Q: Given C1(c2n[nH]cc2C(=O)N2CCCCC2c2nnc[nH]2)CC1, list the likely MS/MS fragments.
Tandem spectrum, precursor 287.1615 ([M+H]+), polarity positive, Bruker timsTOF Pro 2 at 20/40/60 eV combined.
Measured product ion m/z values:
SMALL [up to 5%]: m/z 70.0410; 136.0882; 179.0940
MEDIUM [5 to 30%]: m/z 80.0503; 84.0816; 107.0614; 287.1623
LARGE [over 30%]: m/z 135.0564; 153.1149
